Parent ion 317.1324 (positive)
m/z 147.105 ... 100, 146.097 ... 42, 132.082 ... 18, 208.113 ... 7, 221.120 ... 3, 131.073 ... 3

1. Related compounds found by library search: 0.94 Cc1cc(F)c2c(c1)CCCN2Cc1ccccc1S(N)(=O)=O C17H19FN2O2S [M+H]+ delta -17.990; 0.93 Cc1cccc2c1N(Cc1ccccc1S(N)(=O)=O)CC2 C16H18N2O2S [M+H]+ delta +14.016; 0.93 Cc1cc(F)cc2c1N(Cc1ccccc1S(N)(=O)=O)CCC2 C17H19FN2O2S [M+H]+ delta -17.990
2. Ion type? [M+H]+
3. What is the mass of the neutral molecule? 316.1245
4. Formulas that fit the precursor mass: C17H20N2O2S (+1.8 ppm), C9H24N4O4S2 (+3.9 ppm), C19H21ClO2 (+6.7 ppm), C8H19F2N6O3P (+8.5 ppm), C14H22Cl2N4 (+9.4 ppm); 52 CHNOPSFCl formulas within 10 ppm
5. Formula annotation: C17H20N2O2S
6. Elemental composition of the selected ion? C17H21N2O2S+
7. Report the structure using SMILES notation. Cc1ccc2c(c1)N(Cc1ccccc1S(N)(=O)=O)CCC2
8. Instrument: Bruker timsTOF Pro 2
9. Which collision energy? 40 eV
10. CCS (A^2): 168.4
